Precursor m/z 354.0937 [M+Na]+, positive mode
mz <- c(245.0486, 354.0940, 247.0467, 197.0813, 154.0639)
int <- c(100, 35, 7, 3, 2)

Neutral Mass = 331.1042
Candidate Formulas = C10H20ClF2N5OS (-0.1 ppm), C18H18FNO2S (+0.8 ppm), C11H26NO4PS2 (+1.2 ppm), C12H20F3NO4S (-6.1 ppm); 61 CHNOPSFCl formulas within 10 ppm
Formula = C18H18FNO2S
Smiles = O=C(CS(=O)Cc1ccc(F)cc1)N1CCc2ccccc2C1
Instrument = Bruker timsTOF Pro 2
Collision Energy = 20 eV
Ccs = 185.5
